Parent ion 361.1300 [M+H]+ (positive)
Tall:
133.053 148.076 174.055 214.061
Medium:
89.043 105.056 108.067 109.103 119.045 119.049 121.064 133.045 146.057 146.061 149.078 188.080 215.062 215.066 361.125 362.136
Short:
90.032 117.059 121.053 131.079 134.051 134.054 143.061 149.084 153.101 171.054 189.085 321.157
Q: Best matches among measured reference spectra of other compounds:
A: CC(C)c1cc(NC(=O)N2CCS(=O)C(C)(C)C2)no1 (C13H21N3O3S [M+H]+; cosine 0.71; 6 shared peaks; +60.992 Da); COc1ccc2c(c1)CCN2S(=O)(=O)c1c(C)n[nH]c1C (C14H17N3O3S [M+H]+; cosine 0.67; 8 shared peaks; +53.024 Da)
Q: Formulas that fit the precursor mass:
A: C14H30Cl2N2S2 (-0.1 ppm), C20H16N4O3 (+1.3 ppm), C16H21FO8 (+1.9 ppm), C14H17N8O2P (+4.2 ppm); 100 CHNOPSFCl formulas within 10 ppm
Q: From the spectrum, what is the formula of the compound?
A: C20H16N4O3
Q: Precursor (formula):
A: C20H17N4O3+
Q: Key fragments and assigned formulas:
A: 214.061 C11H8N3O2+; 174.055 C10H8NO2+; 148.076 C9H10NO+; 146.061 C9H8NO+; 143.061 C9H7N2+
Q: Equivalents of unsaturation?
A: 15
Q: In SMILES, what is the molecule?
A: COc1ccc2cc(C(=O)Nc3cccc(-c4ccc(=O)[nH]n4)c3)[nH]c2c1
Q: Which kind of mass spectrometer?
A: Bruker timsTOF Pro 2
Q: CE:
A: 20/40/60 eV combined
Q: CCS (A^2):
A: 197.4
